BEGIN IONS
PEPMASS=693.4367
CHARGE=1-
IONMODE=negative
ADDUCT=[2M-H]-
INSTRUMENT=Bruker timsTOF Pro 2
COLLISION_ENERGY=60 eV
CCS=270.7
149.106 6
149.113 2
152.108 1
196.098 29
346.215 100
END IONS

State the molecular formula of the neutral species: C19H29N3O3
Ion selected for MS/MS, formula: C38H57N6O6-
Which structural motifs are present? carboxylic acid, amide, pyrazole
What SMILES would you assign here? Cn1nc(C2CCCC2)cc1C(=O)NCC1CCC(CC(=O)O)CC1
